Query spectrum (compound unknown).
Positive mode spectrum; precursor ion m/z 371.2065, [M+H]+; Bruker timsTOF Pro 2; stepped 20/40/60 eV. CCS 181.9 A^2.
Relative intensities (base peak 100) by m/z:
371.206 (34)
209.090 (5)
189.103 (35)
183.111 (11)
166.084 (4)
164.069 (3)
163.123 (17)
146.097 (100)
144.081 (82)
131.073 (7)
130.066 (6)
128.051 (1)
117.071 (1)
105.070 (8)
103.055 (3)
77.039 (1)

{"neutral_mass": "370.1980", "precursor_ion": "C18H26F3N4O+", "formula": "C18H25F3N4O", "rdbe": "7", "smiles": "CN1Cc2ccccc2C(NC(=O)NCC2CCN(CC(F)(F)F)C2)C1"}
